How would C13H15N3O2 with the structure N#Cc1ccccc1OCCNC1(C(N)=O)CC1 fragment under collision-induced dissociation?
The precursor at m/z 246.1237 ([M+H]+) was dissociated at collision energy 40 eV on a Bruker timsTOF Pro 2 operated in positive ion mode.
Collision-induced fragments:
strong (>30%): 82.0652
medium (5-30%): 68.0497 91.0546 103.0545 120.0453 130.0658 146.0605 201.1030
Ion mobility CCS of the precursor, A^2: 154.2
